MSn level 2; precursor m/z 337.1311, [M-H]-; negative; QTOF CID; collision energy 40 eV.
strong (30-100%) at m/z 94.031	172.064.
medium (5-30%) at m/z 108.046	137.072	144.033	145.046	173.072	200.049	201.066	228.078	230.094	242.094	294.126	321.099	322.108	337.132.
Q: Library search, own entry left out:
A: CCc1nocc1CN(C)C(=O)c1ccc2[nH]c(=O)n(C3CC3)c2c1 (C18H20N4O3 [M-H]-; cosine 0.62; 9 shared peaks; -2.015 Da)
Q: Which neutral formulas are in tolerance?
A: C11H24ClN6O2P (-0.9 ppm), C17H26Cl2F2 (+1.2 ppm), C18H18N4O3 (+1.4 ppm), C14H26O7S (-4.6 ppm), C16H17F3N4O (+8.7 ppm); 56 CHNOPSFCl formulas within 10 ppm
Q: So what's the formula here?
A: C18H18N4O3
Q: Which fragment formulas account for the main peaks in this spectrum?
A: 230.094 C12H12N3O2-, 228.078 C12H10N3O2-, 173.072 C10H9N2O-, 172.064 C10H8N2O-, 144.033 C8H4N2O-, 137.072 C7H9N2O-, 108.046 C6H6NO-, 94.031 C5H4NO-
Q: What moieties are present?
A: amide, benzene ring, pyridine, imidazole
Q: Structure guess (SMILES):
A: c1cc(CN(C)C(=O)c2ccc3c(c2)[nH]c(=O)n3C2CC2)[nH]c(=O)c1
